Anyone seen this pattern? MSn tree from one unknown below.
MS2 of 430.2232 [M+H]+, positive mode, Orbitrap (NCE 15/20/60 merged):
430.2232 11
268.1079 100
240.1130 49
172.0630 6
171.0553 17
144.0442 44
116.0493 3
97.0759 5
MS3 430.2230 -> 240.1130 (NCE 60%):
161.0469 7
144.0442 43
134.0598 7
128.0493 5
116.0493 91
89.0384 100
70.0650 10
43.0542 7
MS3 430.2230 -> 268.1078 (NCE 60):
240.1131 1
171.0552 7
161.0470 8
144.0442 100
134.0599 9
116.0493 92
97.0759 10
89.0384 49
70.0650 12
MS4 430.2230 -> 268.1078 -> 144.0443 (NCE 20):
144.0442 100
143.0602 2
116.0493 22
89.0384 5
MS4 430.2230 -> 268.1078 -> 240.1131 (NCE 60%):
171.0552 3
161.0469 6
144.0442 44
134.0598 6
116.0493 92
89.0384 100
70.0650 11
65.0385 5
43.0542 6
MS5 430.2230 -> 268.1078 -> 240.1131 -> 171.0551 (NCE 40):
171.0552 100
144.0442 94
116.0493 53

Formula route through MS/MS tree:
C25H28N5O2+ -(C11H14N2O)-> C14H14N3O+
C25H28N5O2+ -(C10H14N2)-> C15H14N3O2+ -(C6H8N2O)-> C9H6NO+
C25H28N5O2+ -(C10H14N2)-> C15H14N3O2+ -(CO)-> C14H14N3O+ -(C4H7N)-> C10H7N2O+
1. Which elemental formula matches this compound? C25H27N5O2
2. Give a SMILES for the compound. CCCc1nnc(-c2cc3ccccc3n2CC(=O)N2CCN(c3ccccc3)CC2)o1
